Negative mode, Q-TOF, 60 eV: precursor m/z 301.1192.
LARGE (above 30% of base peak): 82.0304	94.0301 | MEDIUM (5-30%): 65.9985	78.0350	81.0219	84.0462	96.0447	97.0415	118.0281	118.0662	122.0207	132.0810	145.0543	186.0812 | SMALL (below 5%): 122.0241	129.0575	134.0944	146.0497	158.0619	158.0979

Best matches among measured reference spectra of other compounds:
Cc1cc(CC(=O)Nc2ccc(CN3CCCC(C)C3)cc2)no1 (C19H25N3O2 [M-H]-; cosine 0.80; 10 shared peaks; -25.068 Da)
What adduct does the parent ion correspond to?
[M-H]-
Which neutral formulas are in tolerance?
C16H18N2O4 (-0.6 ppm), C9H24ClN4O3P (-3.2 ppm), C12H25F2O2PS (-5.4 ppm), C12H14N8O2 (+8.3 ppm), C8H23ClN6O2S (-8.9 ppm); 41 CHNOPSFCl formulas within 10 ppm
State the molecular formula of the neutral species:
C16H18N2O4
Assigned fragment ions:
132.0810 C9H10N-, 96.0447 C5H6NO-, 94.0301 C5H4NO-, 84.0462 C4H6NO-, 82.0304 C4H4NO-
Give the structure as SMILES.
Cc1cc(CC(=O)Nc2ccc(CC(C)C(=O)O)cc2)no1
